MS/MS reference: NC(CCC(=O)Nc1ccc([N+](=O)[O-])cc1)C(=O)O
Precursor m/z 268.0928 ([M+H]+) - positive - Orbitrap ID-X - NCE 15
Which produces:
strong (>30%): 130.0496 [C5H8NO3+] 84.0441 [C4H6NO+]
medium (5-30%): 268.0935 [C11H14N3O5+] 251.0667 [C11H11N2O5+] 222.0877 [C10H12N3O3+] 139.0500 [C6H7N2O2+]
